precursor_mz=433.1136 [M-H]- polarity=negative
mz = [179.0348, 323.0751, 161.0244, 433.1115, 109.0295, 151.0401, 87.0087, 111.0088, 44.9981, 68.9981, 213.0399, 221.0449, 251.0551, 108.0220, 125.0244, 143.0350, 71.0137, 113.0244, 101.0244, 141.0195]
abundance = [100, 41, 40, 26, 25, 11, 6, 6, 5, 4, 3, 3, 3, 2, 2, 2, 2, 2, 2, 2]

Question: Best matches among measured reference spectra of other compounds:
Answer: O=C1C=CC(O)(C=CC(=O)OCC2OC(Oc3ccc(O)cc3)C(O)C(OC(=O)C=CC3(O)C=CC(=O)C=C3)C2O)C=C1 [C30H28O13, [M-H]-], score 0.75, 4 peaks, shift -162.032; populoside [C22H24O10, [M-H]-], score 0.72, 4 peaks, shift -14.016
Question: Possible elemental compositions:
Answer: C21H22O10 (-1.0 ppm), C27H24Cl2O (+1.0 ppm), C12H24F2N6O5S2 (-2.0 ppm), C10H23F5N6O3S2 (+3.6 ppm), C13H25F6N2O3PS (-4.4 ppm); 135 CHNOPSFCl formulas within 5 ppm
Question: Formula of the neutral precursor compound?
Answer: C21H22O10
Question: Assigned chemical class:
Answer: Saccharolipids
Question: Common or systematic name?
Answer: Robustaside D
Question: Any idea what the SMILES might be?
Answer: O=C1C=CC(O)(C=CC(=O)OCC2OC(Oc3ccc(O)cc3)C(O)C(O)C2O)C=C1
Question: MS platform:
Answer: Orbitrap ID-X
Question: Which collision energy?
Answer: 20% (normalized)
